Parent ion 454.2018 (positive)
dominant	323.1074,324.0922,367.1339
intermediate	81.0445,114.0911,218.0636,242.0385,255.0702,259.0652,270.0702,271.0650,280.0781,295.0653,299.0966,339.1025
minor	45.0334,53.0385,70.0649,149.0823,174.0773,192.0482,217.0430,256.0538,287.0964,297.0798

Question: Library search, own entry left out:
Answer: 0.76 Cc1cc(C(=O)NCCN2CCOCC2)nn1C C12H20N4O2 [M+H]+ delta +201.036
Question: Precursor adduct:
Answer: [M+H]+
Question: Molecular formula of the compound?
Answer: C22H27N7O2S
Question: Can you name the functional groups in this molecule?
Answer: lactam, tertiary amine, morpholine, thiophene, pyrazole, pyrimidine
Question: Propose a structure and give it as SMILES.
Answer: Cn1nccc1Nc1nccc(-c2cc3c(s2)C(C)(C)N(CCN2CCOCC2)C3=O)n1
Question: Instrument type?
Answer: Orbitrap ID-X
Question: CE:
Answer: NCE 60%
